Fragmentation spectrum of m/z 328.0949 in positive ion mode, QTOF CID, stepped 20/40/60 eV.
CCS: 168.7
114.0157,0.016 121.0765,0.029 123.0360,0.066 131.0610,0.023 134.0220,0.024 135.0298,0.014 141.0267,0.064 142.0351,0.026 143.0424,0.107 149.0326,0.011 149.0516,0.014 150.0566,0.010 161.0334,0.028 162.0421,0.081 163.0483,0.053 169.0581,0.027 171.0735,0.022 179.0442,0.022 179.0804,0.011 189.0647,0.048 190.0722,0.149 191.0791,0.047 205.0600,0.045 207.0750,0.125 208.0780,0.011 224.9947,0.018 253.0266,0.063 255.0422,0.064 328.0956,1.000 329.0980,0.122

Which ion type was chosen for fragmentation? [M+H]+. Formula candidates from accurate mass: C15H14N5O2P (-2.7 ppm), C11H16F3N3O3S (+3.6 ppm), C11H14ClN7O3 (+9.0 ppm); 69 CHNOPSFCl formulas within 10 ppm. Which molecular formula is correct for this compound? C11H16F3N3O3S. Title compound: 6-(ethylamino)-N-(2-hydroxyethyl)-N-methyl-5-(trifluoromethyl)pyridine-3-sulfonamide. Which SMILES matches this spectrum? CCNc1ncc(S(=O)(=O)N(C)CCO)cc1C(F)(F)F.
